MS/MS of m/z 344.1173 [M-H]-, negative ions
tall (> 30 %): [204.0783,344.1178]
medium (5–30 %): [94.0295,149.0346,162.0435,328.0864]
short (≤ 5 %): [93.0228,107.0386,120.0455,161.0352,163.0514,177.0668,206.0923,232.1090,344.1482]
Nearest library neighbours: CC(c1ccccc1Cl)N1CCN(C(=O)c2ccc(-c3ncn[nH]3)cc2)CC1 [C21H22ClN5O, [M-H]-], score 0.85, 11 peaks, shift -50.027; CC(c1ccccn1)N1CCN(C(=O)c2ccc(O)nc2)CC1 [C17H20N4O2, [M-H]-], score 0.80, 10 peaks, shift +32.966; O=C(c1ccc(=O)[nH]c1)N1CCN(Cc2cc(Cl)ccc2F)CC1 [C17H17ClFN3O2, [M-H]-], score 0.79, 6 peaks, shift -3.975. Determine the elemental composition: C18H20ClN3O2. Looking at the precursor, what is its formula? C18H19ClN3O2-. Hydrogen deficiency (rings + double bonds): 10. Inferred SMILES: CC(c1ccc(Cl)cc1)N1CCN(C(=O)c2cc[nH]c(=O)c2)CC1. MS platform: Bruker timsTOF Pro 2. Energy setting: 40 eV. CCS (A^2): 196.7.
